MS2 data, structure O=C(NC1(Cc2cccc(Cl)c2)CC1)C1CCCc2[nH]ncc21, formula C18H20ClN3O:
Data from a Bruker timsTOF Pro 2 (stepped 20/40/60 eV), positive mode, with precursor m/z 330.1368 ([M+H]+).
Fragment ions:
strong (>30%): 121.076 [C7H9N2+] 330.138 [C18H21ClN3O+]
medium (5-30%): 94.066 [C6H8N+] 95.073 [C6H9N+] 182.073 [C10H13ClN+]
weak (<5%): 77.039 [C6H5+] 80.050 [C5H6N+] 81.045 [C4H5N2+] 81.058 [C5H7N+] 93.045 [C5H5N2+] 94.053 [C5H6N2+] 104.050 [C7H6N+] 125.016 [C7H6Cl+] 130.077 [C10H10+]
